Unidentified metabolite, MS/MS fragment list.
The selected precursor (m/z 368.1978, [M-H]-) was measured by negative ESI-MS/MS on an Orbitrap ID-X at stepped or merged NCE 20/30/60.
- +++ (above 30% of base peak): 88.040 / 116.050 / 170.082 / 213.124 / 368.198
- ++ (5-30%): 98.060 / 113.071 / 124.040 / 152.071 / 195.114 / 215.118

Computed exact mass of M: 369.2052. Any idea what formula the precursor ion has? C21H26N3O3-. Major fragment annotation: 215.118 C13H15N2O-, 213.124 C10H17N2O3-, 195.114 C10H15N2O2-, 170.082 C8H12NO3-, 152.071 C8H10NO2-, 124.040 C6H6NO2-, 116.050 C8H6N-, 88.040 C3H6NO2-. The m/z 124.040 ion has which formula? C6H6NO2-. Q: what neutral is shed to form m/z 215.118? C8H11NO2. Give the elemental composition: C21H27N3O3. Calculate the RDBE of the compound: 10. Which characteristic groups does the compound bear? amide, benzene ring, indole, morpholine. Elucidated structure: CC(NC(=O)C1CCC1)C(=O)N1CCOCC1Cc1c[nH]c2ccccc12.
